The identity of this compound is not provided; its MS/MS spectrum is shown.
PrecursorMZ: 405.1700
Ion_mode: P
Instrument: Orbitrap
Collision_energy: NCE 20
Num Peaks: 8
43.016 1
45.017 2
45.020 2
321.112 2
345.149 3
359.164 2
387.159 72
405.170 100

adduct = [M+H]+
precursor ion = C25H25O5+
fragments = 387.159 C25H23O4+
formula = C25H24O5
rdbe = 14
class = Phenylpropanoids and polyketides > Neoflavonoids > Prenylated neoflavonoids
smiles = CCC(C)C(=O)c1c2c(c3oc(=O)cc(-c4ccccc4)c3c1O)C=CC(C)(C)O2
name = MAB5
